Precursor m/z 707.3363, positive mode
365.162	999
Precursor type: [2M+Na]+
What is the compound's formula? C15H26N4O3S
Instrument: Bruker timsTOF Pro 2
Which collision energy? 20/40/60 eV combined
Collision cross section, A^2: 258.9
